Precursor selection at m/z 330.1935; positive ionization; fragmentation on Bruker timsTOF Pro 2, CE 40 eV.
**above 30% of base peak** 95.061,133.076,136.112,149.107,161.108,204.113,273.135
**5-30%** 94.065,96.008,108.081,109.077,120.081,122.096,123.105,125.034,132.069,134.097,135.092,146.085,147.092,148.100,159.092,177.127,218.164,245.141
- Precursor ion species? [M+H]+
- Formulas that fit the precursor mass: C9H25ClFN9O (+2.3 ppm), C17H23N5O2 (+3.2 ppm), C16H27NO6 (+7.2 ppm); 25 CHNOPSFCl formulas within 10 ppm
- What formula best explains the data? C17H23N5O2
- Identify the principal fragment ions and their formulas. 273.135 C14H17N4O2+, 204.113 C11H14N3O+, 161.108 C10H13N2+, 149.107 C9H13N2+, 136.112 C9H14N+, 135.092 C8H11N2+, 133.076 C8H9N2+, 95.061 C5H7N2+
- Annotated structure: Cn1nccc1C1C(CNC(=O)c2ccon2)CCCN1C1CC1
- Name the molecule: N-{[(2R,3S)-1-cyclopropyl-2-(1-methyl-1H-pyrazol-5-yl)piperidin-3-yl]methyl}-1,2-oxazole-3-carboxamide
